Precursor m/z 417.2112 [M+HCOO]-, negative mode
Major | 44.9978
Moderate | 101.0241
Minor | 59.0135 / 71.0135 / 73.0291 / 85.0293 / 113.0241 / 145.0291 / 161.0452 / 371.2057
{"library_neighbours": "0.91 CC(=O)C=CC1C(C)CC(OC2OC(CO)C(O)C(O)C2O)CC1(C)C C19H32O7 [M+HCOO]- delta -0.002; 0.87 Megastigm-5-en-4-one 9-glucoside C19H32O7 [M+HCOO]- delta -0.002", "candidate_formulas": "C12H29FN6O6 (-0.7 ppm), C20H33FO3S (-1.2 ppm), C19H32O7 (-4.9 ppm); 25 CHNOPSFCl formulas within 5 ppm", "formula": "C19H32O7", "precursor_ion": "C20H33O9-", "fragments": "161.0452 C6H9O5-, 101.0241 C4H5O3-, 71.0135 C3H3O2-, 44.9978 CHO2-", "diagnostic_ions": "113.0241 = hexuronic-acid or hexose ring fragment", "np_class": "Terpenoids > Apocarotenoids", "smiles": "CC1=CC(=O)CC(C)(C)C1CCC(C)OC1OC(CO)C(O)C(O)C1O", "name": "3,5,5-Trimethyl-4-[3-(beta-D-glucopyranosyloxy)butyl]-2-cyclohexene-1-one", "reported_from": "Epimedium sagittatum, Epimedium grandiflorum", "instrument": "Orbitrap ID-X", "collision_energy": "NCE 30"}
